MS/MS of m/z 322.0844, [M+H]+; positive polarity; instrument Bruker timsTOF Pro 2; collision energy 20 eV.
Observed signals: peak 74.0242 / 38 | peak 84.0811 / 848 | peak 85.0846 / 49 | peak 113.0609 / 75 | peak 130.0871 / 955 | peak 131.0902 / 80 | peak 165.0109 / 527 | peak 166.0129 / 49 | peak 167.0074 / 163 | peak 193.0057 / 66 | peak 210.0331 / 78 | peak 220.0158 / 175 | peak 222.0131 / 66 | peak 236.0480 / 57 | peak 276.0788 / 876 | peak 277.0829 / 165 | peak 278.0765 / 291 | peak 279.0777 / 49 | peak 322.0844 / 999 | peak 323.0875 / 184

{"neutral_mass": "321.0768", "precursor_ion": "C16H17ClNO4+", "neutral_losses": "CH2O2 (formic acid (or H2O + CO)) to 276.0788", "formula": "C16H16ClNO4", "rdbe": "9", "smiles": "O=C(Cc1coc2cc(Cl)ccc12)NC(CC1CC1)C(=O)O"}
